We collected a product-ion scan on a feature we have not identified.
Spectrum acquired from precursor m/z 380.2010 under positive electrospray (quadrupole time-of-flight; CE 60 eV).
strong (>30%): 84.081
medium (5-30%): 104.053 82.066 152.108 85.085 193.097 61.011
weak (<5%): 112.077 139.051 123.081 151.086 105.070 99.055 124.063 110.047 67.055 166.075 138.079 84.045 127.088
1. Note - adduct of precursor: [M+H]+
2. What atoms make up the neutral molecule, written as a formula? C19H29N3O3S
3. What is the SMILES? CSCCC(NC(N)=O)C(=O)N1CCC(Oc2cc(C)ccc2C)CC1
